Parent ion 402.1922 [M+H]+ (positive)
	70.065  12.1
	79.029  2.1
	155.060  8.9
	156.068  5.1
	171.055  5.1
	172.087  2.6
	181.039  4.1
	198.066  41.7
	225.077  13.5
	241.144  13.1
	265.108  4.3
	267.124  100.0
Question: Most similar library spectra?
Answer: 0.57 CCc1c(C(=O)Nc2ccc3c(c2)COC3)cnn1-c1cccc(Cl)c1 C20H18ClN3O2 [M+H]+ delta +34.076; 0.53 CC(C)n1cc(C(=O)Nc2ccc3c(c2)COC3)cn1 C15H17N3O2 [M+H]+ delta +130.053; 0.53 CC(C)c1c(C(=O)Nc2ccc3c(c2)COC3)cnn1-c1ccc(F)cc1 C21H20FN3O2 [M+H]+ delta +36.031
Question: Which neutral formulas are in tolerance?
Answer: C23H23N5O2 (-0.6 ppm), C10H25ClF5N9 (+1.9 ppm), C13H32N5O5PS (-3.1 ppm); 41 CHNOPSFCl formulas within 5 ppm
Question: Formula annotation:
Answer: C23H23N5O2
Question: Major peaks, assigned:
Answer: 267.124 C15H15N4O+; 265.108 C15H13N4O+; 241.144 C14H17N4+; 225.077 C12H9N4O+; 198.066 C11H8N3O+; 156.068 C10H8N2+; 155.060 C10H7N2+; 70.065 C4H8N+
Question: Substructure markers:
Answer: 70.065 = pyrrolinium (proline/pyrrolidine immonium)
Question: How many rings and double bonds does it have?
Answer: 15
Question: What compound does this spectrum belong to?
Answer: 3-(3-ACETYLPHENYL)-1-{3-[6-(PYRROLIDIN-1-YL)PYRIDAZIN-3-YL]PHENYL}UREA
Question: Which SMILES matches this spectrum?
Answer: CC(=O)c1cccc(NC(=O)Nc2cccc(-c3ccc(N4CCCC4)nn3)c2)c1
Question: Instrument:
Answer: Orbitrap ID-X
Question: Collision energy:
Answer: 60% (normalized)
